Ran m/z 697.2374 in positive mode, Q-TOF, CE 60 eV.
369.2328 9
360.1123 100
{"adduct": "[2M+Na]+", "formula": "C16H17F2N3O3", "rdbe": "9", "groups": "amide, methoxy, benzene ring, pyrrolidine, aryl fluoride", "smiles": "COC1CC(c2nc(C)no2)N(C(=O)Cc2ccc(F)cc2F)C1"}
